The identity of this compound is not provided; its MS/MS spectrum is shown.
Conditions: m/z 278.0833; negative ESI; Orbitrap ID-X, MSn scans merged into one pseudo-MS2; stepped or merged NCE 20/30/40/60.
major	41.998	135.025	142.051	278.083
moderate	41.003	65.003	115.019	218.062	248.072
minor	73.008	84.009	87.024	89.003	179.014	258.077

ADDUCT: [M-H]-
NEUTRAL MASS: 279.0907
FRAGMENTS: 142.051 C6H8NO3-, 135.025 C8H4FO-, 41.998 CNO-
FORMULA: C14H14FNO4
SMILES: O=C(NC1(CO)CCOC1)c1cc(F)cc2ccoc12
